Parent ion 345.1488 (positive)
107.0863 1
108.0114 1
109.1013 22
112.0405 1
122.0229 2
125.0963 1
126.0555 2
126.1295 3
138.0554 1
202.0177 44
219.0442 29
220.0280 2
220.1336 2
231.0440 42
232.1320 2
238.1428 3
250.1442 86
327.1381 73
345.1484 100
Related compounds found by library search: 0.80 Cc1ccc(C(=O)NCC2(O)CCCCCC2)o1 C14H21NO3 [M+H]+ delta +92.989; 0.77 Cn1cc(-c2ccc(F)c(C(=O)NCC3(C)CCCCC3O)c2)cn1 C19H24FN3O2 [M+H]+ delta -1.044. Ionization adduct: [M+H]+. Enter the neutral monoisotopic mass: 344.1406. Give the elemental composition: C15H24N2O5S. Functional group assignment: amide; alcohol; sulfonamide; furan. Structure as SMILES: C1CC(CO)CC(CNC(=O)c2ccc(CNS(C)(=O)=O)o2)C1. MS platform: Bruker timsTOF Pro 2. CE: 20 eV. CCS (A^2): 179.1.
